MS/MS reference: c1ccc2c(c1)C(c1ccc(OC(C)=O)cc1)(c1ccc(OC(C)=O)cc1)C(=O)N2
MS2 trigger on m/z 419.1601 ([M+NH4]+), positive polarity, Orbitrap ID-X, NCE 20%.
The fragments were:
(224.070,100)
(266.081,24)
(402.133,9)
